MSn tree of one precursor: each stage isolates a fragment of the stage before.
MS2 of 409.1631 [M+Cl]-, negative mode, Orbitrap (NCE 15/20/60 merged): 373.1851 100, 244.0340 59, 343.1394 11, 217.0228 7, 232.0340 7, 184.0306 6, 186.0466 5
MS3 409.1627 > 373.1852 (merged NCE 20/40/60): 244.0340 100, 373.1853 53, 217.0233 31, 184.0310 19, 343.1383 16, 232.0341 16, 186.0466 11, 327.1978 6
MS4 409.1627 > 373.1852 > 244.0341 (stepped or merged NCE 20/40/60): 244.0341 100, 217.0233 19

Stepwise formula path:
C20H27ClFN4S- -(ClH)-> C20H26FN4S- -(C8H19N)-> C12H7FN3S-
Empirical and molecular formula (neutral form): C20H27FN4S. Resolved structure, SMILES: CCN(CC)CCCC(C)Nc1c(C#N)c(SC)nc2ccc(F)cc12.
